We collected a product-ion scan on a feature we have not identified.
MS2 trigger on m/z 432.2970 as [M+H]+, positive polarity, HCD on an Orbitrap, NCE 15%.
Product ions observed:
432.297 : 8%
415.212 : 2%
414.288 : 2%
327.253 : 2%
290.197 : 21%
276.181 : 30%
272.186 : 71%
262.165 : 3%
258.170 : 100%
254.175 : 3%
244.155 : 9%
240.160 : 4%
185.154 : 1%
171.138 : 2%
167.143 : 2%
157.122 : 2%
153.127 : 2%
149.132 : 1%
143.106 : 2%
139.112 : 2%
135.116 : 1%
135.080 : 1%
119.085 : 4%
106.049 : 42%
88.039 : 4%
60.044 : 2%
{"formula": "C22H41NO7", "class": "Amino acids, peptides, and analogues", "smiles": "C(CC(O)CC(=O)OC(CCCCC(C)C)CC(=O)NC(CO)C(=O)O)C(C)CC"}
